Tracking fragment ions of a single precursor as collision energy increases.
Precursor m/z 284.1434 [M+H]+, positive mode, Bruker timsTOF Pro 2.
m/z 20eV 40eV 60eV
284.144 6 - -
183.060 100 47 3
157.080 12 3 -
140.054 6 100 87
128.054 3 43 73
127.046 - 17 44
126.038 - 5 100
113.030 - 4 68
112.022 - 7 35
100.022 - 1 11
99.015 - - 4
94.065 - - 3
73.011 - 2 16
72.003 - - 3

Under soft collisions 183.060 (C8H11N2OS+) leads; under hard collisions 126.038 (C6H8NS+) leads.
Question: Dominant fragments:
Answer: 183.060 C8H11N2OS+, 157.080 C7H13N2S+, 140.054 C7H10NS+, 128.054 C6H10NS+, 127.046 C6H9NS+, 126.038 C6H8NS+, 113.030 C5H7NS+, 112.022 C5H6NS+
Question: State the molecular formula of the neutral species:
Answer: C13H21N3O2S
Question: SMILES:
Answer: Cc1csc(C(C)CNC(=O)NC2CCOCC2)n1
